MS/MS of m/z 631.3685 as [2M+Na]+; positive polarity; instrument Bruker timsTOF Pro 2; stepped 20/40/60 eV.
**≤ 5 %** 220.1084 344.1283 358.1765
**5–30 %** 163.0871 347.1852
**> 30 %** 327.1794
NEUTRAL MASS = 304.1899
FORMULA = C16H24N4O2
FRAGMENTS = 327.1794 C16H24N4NaO2+, 163.0871 C9H11N2O+
RDBE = 7
SMILES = CC(C)(C)N1CC(C(=O)Nc2nccnc2C(C)C)CC1=O
NAME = 1-tert-butyl-5-oxo-N-[3-(propan-2-yl)pyrazin-2-yl]pyrrolidine-3-carboxamide
